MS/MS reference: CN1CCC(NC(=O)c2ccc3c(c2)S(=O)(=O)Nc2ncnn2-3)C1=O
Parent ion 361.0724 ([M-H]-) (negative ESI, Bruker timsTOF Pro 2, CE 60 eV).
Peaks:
**INTENSE (above 30% of base peak)** 156.0442,182.0473 [C9H4N5-],157.0515
**MODERATE (5-30%)** 200.0571 [C9H6N5O-],195.0541,273.0983,155.0365 [C8H3N4-]
**FAINT (below 5%)** 118.0294 [C7H4NO-],119.9911,129.0332,130.0412,132.0333,181.0392,115.0300,133.0402
CCS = 186.5
